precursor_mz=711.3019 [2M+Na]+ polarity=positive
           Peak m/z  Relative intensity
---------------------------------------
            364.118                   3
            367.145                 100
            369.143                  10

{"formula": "C19H24N2O2S", "precursor_ion": "C38H48N4NaO4S2+", "fragments": "367.145 C19H24N2NaO2S+", "instrument": "Bruker timsTOF Pro 2", "collision_energy": "20 eV", "ccs": "256.4"}
